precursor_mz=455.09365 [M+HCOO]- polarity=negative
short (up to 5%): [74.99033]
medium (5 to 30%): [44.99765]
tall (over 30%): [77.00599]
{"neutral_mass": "410.0955", "candidate_formulas": "C20H23ClO5S (-0.1 ppm), C12H20F5N4O2PS (-2.5 ppm), C20H24FO2PS2 (+3.7 ppm), C11H24Cl2N4O8 (-4.1 ppm); 118 CHNOPSFCl formulas within 5 ppm", "formula": "C20H23ClO5S", "fragments": "77.00599 C2H5OS-", "rdbe": "9", "smiles": "COc1cc(C(CC(=O)c2ccc(Cl)cc2)SCCO)cc(OC)c1OC", "instrument": "Orbitrap ID-X", "collision_energy": "15% (normalized)"}
